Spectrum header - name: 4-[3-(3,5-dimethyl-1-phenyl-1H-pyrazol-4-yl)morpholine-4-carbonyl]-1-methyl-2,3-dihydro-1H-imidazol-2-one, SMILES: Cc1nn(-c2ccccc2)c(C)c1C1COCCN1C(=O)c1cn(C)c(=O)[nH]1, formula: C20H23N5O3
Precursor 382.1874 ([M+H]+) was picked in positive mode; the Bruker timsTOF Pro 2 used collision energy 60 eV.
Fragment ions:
69.045 17
77.039 11
97.040 11
118.066 17
124.051 19
125.035 100
185.108 8
215.118 11
Collision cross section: 197.9
